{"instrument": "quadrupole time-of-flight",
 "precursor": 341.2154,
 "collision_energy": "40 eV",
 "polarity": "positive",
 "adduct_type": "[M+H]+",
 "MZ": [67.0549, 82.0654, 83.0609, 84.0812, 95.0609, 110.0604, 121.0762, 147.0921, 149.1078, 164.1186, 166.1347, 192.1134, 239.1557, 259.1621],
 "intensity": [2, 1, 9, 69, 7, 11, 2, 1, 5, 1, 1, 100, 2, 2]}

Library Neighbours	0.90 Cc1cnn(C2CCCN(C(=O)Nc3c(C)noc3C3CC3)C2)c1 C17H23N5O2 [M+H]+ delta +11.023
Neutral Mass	340.2075
Candidate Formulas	C12H24N10O2 (-0.7 ppm), C14H27F3N4O2 (-1.4 ppm), C17H26F2N4O (+1.9 ppm), C19H29FO4 (+9.2 ppm); 27 CHNOPSFCl formulas within 10 ppm
Formula	C17H26F2N4O
Fragments	192.1134 C10H14N3O+, 149.1078 C9H13N2+, 110.0604 C6H8NO+, 95.0609 C5H7N2+, 84.0812 C5H10N+, 83.0609 C4H7N2+
Smiles	Cc1cnn(C2CCCN(C(=O)NCC3CCC(F)(F)CC3)C2)c1
Name	N-[(4,4-difluorocyclohexyl)methyl]-3-(4-methyl-1H-pyrazol-1-yl)piperidine-1-carboxamide
